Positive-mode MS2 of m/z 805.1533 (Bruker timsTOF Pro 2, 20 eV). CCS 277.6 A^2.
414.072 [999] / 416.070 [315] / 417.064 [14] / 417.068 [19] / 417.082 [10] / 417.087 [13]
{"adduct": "[2M+Na]+", "neutral_mass": "391.0823", "formula": "C19H18ClNO6", "precursor_ion": "C38H36Cl2N2NaO12+"}
